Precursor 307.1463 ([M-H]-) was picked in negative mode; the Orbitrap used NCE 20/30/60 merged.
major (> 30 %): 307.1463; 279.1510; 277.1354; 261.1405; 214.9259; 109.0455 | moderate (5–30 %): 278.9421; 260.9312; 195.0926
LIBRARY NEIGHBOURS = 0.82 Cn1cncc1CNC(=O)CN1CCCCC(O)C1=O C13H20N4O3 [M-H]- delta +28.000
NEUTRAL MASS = 308.1536
FORMULA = C16H21FN2O3
PRECURSOR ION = C16H20FN2O3-
RDBE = 7
GROUPS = amide, lactam, alcohol, benzene ring, aryl fluoride
SMILES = Cc1ccc(CNC(=O)CN2CCCCC(O)C2=O)cc1F
